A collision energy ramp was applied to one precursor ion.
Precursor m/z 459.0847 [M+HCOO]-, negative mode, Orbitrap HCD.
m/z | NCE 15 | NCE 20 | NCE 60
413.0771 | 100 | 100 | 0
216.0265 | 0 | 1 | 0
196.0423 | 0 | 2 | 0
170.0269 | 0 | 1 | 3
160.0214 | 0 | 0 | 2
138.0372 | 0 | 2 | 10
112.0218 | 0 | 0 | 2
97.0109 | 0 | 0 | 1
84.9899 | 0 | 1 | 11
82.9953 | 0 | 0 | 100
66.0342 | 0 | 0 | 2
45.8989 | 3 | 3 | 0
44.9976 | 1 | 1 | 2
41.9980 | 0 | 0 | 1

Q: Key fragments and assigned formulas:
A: 413.0771 C18H16F3N2O4S-
Q: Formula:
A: C18H17F3N2O4S
Q: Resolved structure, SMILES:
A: O=C(NCc1ccc(OC(F)(F)F)cc1)C1COCC(=O)N1Cc1cccs1
